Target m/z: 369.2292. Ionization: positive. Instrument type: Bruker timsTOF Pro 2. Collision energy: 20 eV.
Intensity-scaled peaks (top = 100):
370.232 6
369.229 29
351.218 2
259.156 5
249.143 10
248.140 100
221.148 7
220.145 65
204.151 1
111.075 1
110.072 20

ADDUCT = [M+H]+
PRECURSOR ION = C21H29N4O2+
FRAGMENTS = 248.140 C13H18N3O2+; 220.145 C12H18N3O+; 110.072 C5H8N3+
DIAGNOSTIC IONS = 110.072 = histidine immonium
FORMULA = C21H28N4O2
GROUPS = amide, benzene ring, imidazole
SMILES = n1c[nH]cc1CC(NC(=O)C1CCCCC1)C(=O)NCc1ccc(C)cc1
